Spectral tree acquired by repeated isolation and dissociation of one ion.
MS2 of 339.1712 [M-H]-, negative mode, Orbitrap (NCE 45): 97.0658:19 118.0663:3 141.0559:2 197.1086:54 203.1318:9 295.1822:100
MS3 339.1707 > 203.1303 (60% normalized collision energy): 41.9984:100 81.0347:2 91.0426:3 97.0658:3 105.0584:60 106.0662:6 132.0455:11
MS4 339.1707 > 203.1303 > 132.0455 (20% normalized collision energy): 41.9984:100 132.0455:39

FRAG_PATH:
C20H23N2O3- -(C7H6NO2)-> C13H17NO- -(C5H11)-> C8H6NO-
FORMULA: C20H24N2O3
SMILES: CC(C)(CC(=O)O)CC(=O)Nc1cccc(CCc2ccncc2)c1
